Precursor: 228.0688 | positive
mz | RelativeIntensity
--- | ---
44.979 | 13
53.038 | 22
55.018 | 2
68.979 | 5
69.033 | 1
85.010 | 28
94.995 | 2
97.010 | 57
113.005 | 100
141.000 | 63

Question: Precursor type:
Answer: [M+H]+
Question: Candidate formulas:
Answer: C10H13NO3S (-0.4 ppm), C8H15F2NS2 (+0.6 ppm), C8H7F2N5O (-1.5 ppm); 7 CHNOPSFCl formulas within 5 ppm
Question: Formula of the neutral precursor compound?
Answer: C10H13NO3S
Question: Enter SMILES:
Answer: O=C(O)c1ccc(CN2CCOCC2)s1
Question: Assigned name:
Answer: 5-(morpholin-4-ylmethyl)thiophene-2-carboxylic acid
Question: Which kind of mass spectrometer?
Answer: Orbitrap ID-X
Question: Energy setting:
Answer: NCE 60%
